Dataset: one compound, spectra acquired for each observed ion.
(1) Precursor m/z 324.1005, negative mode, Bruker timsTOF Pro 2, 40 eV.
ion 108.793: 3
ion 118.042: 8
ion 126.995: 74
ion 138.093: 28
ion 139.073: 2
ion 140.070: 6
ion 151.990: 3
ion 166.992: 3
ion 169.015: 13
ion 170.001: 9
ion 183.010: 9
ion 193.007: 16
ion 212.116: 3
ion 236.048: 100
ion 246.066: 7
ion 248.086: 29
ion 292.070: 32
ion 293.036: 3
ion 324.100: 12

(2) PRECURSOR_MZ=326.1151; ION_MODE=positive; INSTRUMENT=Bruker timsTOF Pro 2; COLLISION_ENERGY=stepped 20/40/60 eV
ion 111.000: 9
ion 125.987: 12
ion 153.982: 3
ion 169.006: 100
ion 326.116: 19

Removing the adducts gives 325.1078 from 324.1005 as [M-H]-; 325.1078 from 326.1151 as [M+H]+.
Question: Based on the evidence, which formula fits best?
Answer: C16H20ClNO4
Question: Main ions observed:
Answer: from the [M-H]- precursor, 248.086 C14H15ClNO-; 236.048 C12H11ClNO2-; 193.007 C10H6ClO2-; 138.093 C8H12NO-; 126.995 C6H4ClO-
Question: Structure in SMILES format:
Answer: COc1cc(Cl)ccc1C(=O)N1CCCC(CCC(=O)O)C1
